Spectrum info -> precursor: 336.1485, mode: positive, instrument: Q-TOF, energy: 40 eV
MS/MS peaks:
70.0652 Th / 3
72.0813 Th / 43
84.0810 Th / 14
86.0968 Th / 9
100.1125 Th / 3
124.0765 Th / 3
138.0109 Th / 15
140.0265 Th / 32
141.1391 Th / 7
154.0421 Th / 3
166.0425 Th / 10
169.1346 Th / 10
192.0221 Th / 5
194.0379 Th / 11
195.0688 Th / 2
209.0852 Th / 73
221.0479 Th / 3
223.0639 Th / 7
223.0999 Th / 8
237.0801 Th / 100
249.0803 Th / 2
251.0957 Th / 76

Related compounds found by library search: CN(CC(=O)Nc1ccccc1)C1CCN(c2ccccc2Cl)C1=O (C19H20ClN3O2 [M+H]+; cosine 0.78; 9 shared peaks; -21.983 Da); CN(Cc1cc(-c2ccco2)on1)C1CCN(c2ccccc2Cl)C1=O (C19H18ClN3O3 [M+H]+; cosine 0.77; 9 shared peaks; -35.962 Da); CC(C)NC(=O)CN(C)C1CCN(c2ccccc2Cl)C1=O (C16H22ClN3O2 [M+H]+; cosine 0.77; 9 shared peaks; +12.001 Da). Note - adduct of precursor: [M+H]+. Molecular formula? C17H22ClN3O2. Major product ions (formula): 251.0957 C13H16ClN2O+, 237.0801 C12H14ClN2O+, 209.0852 C11H14ClN2+, 140.0265 C7H7ClN+, 72.0813 C4H10N+. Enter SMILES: O=C1CN(C2CCN(c3ccccc3Cl)C2=O)CCCN1CC.
